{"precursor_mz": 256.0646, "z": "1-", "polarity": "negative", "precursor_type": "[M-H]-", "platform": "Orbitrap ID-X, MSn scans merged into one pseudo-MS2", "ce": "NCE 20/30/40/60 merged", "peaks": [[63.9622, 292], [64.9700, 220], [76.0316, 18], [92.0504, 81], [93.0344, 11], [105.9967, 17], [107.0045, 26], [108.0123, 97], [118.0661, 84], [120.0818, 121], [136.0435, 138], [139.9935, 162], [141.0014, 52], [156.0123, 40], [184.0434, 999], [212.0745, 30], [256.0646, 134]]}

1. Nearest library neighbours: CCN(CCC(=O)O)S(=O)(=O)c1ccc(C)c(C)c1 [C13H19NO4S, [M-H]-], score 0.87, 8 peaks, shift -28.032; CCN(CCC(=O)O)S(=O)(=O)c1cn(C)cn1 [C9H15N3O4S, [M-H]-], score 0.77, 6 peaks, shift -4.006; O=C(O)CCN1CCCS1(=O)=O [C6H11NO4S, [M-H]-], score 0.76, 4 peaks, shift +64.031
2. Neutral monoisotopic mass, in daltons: 257.0722
3. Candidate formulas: C9H17F2NOS2 (-0.3 ppm), C11H15NO4S (-1.2 ppm), C12H8FN5O (+2.3 ppm); 10 CHNOPSFCl formulas within 5 ppm
4. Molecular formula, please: C11H15NO4S
5. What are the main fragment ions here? 184.0434 C8H10NO2S-, 139.9935 C6H4O2S-, 136.0435 C4H10NO2S-, 64.9700 HO2S-, 63.9622 O2S-
6. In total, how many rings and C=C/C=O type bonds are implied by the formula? 5
7. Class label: Benzene and substituted derivatives / Benzenesulfonamides
8. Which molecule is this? Etebenecid
9. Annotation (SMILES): CCN(CC)S(=O)(=O)c1ccc(C(=O)O)cc1
